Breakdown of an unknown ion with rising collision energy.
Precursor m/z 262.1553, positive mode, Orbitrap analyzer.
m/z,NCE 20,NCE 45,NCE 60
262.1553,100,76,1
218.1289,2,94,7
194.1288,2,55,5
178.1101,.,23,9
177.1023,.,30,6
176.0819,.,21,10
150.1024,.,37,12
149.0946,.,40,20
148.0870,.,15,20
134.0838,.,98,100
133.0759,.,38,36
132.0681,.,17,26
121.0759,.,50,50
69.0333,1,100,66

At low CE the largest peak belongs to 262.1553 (C14H20N3O2+); by high CE, 134.0838 (C8H10N2+) is largest.
- Selected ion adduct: [M+H]+
- For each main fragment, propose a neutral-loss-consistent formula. 218.1289 C12H16N3O+, 194.1288 C10H16N3O+, 178.1101 C10H14N2O+, 177.1023 C10H13N2O+, 176.0819 C9H10N3O+, 150.1024 C8H12N3+, 149.0946 C8H11N3+, 148.0870 C8H10N3+
- Give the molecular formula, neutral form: C14H19N3O2
- Structure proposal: C1CC1C(=O)NCc1ccnc(N2CCOCC2)c1
